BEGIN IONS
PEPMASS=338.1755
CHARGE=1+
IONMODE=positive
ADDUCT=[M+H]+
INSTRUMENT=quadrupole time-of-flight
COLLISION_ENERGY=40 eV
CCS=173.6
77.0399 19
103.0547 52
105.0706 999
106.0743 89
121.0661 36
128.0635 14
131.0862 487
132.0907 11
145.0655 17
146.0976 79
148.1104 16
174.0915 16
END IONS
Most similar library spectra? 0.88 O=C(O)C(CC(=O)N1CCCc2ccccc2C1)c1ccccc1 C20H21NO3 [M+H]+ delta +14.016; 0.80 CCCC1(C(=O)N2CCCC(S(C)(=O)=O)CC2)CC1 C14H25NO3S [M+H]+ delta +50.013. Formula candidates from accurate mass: C21H23NO3 (+1.3 ppm), C18H24FNO4 (-2.1 ppm), C15H25F2NO5 (-5.5 ppm), C16H29F2NS2 (-8.1 ppm), C13H24FN3O6 (+9.8 ppm); 37 CHNOPSFCl formulas within 10 ppm. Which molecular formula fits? C21H23NO3. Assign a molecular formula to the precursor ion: C21H24NO3+. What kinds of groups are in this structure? carboxylic acid; amide; benzene ring. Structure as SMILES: O=C(CC(C)(C(=O)O)c1ccccc1)N1CCCc2ccccc2C1.
